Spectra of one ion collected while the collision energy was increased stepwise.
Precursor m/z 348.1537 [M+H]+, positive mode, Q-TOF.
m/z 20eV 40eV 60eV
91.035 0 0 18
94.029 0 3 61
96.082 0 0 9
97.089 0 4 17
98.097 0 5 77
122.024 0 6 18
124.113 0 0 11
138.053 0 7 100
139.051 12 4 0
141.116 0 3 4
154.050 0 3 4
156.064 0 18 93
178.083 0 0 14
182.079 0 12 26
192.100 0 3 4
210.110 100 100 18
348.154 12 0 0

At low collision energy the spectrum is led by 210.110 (C9H15F3NO+); at high energy, 138.053 (C5H7F3N+) takes over.
fragments	210.110 C9H15F3NO+, 182.079 C7H11F3NO+, 156.064 C5H9F3NO+, 139.051 C6H7N2O2+, 138.053 C5H7F3N+, 124.113 C8H14N+, 122.024 C6H4NO2+, 98.097 C6H12N+
formula	C15H20F3N3O3
smiles	CC(O)(CN1CCC(Oc2ccnc(C(N)=O)c2)CC1)C(F)(F)F
